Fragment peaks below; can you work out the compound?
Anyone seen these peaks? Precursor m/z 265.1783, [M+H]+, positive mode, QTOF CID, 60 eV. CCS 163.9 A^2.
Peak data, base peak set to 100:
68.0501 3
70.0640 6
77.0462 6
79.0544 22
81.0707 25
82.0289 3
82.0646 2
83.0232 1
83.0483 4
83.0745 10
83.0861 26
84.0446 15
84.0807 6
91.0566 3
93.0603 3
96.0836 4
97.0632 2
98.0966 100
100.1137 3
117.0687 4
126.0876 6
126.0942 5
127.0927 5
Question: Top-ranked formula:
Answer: C12H20N6O
Question: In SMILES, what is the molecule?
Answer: CCC1CCCN1C(=O)NCc1nnnn1C1CC1
